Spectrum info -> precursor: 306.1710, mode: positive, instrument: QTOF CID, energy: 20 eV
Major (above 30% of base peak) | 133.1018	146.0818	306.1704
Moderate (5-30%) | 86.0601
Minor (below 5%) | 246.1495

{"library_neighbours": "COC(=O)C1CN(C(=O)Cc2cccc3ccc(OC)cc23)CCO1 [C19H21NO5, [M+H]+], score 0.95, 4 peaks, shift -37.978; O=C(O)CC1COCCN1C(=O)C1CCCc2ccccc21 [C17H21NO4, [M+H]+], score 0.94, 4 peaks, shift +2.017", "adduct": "[M+H]+", "formula": "C17H23NO4", "precursor_ion": "C17H24NO4+", "fragments": "146.0818 C6H12NO3+; 133.1018 C10H13+; 86.0601 C4H8NO+", "rdbe": "7", "smiles": "C1COC(C(=O)OC)CN1C(=O)Cc1c(C)cc(C)cc1C", "name": "methyl 4-[2-(2,4,6-trimethylphenyl)acetyl]morpholine-2-carboxylate"}
